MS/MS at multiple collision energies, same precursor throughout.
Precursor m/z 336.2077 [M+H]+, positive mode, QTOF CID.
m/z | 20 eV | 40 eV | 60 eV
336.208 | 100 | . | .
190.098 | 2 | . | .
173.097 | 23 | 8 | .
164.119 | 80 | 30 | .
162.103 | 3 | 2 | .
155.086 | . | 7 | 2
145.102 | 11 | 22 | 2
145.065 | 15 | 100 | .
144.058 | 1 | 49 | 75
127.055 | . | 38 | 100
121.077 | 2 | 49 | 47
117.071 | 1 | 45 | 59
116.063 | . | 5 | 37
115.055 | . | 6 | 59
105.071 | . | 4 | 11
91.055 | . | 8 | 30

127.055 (C10H7+) becomes the base peak at high energy, while 336.208 (C21H26N3O+) holds that role at low energy.
Q: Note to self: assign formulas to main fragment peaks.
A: 173.097 C12H13O+; 164.119 C9H14N3+; 145.102 C11H13+; 145.065 C10H9O+; 144.058 C8H6N3+; 127.055 C10H7+; 121.077 C7H9N2+; 117.071 C9H9+
Q: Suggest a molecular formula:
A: C21H25N3O
Q: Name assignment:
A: 1-[(1R,2R)-2-(2-ethylphenyl)cyclopropanecarbonyl]-4-(pyridin-2-yl)piperazine
Q: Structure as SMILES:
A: CCc1ccccc1C1CC1C(=O)N1CCN(c2ccccn2)CC1
